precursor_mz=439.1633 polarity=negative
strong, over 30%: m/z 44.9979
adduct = [M+HCOO]-
candidate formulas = C20H27ClN2O4 (-2.1 ppm), C12H29Cl2FN6O3 (-2.9 ppm), C13H27ClN8O2S (-3.9 ppm); 56 CHNOPSFCl formulas within 5 ppm
formula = C20H27ClN2O4
precursor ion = C21H28ClN2O6-
smiles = C1CC(C(=O)N2CCOCC2)CCN1C(=O)C(O)(CC)c1cccc(Cl)c1
instrument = Orbitrap ID-X
collision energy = NCE 20
